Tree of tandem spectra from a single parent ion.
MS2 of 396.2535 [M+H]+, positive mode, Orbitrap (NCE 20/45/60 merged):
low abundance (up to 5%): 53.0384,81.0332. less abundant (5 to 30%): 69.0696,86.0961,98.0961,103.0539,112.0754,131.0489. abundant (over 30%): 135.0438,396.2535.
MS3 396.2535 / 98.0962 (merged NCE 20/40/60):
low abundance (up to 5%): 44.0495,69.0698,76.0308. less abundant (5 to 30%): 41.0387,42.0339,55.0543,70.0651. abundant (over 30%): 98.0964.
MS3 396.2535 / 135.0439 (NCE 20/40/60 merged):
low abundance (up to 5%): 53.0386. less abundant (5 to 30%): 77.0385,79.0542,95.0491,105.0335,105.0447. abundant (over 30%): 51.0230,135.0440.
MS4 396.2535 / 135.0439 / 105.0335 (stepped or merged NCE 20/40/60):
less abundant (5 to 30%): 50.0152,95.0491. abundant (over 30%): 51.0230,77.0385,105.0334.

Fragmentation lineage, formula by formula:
C25H34NO3+, minus C19H22O3 gives C6H12N+
C25H34NO3+, minus C17H27NO gives C8H7O2+, minus CH2O gives C7H5O+
Formula: C25H33NO3
Np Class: Alkaloids > Lysine alkaloids > Piperidine alkaloids
Smiles: O=C(C=CC=CCCCCCCC=Cc1ccc2c(c1)OCO2)N1CCCCC1
Name: Piperchabamide c
Main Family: Piperaceae
